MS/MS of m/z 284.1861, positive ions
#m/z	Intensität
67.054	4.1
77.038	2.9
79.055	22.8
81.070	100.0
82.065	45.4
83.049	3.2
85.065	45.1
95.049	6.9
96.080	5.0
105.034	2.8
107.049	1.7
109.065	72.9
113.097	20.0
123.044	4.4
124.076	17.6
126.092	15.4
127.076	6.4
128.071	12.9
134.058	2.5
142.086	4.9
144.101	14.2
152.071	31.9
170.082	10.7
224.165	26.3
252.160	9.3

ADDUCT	[M+H]+
CANDIDATE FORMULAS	C15H25NO4 (+1.6 ppm), C16H21N5 (-3.1 ppm), C10H26ClN5O2 (+4.7 ppm), C15H26ClN3 (-9.5 ppm); 11 CHNOPSFCl formulas within 10 ppm
FORMULA	C15H25NO4
PRECURSOR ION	C15H26NO4+
FRAGMENTS	152.071 C8H10NO2+; 109.065 C7H9O+; 85.065 C5H9O+; 82.065 C5H8N+; 81.070 C6H9+
RDBE	4
SMILES	COC1(C(=O)N2CCC(CC(=O)O)CC2)CCCCC1
INSTRUMENT	Bruker timsTOF Pro 2
COLLISION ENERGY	40 eV
CCS	166.4
